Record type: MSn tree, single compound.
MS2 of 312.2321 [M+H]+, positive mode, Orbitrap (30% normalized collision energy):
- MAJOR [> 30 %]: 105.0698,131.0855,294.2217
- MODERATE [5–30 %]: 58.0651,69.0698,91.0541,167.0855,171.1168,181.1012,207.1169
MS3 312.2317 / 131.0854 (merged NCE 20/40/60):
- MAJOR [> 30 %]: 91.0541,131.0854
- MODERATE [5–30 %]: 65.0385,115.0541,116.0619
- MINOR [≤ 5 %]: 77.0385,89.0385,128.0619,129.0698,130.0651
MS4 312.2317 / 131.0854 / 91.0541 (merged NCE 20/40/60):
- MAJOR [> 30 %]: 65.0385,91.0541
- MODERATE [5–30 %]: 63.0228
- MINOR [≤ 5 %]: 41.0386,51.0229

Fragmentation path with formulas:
C21H30NO+, minus C11H19NO gives C10H11+, minus C3H4 gives C7H7+
- What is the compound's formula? C21H29NO
- SMILES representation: CN(C)CCCC(C)(O)C(Cc1ccccc1)c1ccccc1
